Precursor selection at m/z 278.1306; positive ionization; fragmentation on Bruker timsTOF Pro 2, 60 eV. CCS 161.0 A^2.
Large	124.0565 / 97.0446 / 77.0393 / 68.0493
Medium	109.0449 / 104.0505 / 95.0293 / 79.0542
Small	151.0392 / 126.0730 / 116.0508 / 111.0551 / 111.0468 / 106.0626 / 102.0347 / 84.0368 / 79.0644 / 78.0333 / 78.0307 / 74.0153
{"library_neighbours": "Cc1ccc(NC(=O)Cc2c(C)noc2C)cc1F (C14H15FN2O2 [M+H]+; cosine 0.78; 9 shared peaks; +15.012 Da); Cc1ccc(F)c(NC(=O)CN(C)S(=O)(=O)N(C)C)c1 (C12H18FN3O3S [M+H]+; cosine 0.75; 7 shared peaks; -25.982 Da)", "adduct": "[M+H]+", "formula": "C14H16FN3O2", "diagnostic_ions": "109.0449 = fluorobenzyl", "smiles": "C(C#N)C(C)N(C)C(=O)C(=O)Nc1cccc(C)c1F", "name": "N-(1-cyanopropan-2-yl)-N'-(2-fluoro-3-methylphenyl)-N-methylethanediamide"}
